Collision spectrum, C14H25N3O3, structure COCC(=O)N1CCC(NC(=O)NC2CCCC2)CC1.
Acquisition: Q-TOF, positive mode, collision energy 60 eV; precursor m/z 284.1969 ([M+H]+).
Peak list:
[
96.0811  100
98.0966  68
84.0809  50
82.0659  37
70.0655  34
80.0496  27
69.0700  23
139.0861  15
81.0580  5
67.0550  5
67.0422  4
79.0566  4
68.0506  4
128.1065  3
85.0641  3
77.0383  3
]
